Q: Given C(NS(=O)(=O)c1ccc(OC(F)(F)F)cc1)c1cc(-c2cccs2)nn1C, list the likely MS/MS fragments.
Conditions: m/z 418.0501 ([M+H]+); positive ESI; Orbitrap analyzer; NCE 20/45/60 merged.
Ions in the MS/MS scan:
# above 30% of base peak
165.0481, 177.0481, 418.0502
# 5-30%
189.0270, 192.0590, 224.9830
# below 5%
136.0216, 178.0435
